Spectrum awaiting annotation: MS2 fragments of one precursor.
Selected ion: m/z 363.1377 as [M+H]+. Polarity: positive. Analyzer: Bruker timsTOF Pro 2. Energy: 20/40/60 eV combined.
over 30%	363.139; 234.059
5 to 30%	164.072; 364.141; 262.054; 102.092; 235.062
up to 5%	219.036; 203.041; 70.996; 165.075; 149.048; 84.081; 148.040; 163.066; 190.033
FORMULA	C18H22N2O4S
SMILES	COc1ccc(-c2nc(CC(=O)N3CCOC(C)C3)cs2)cc1OC
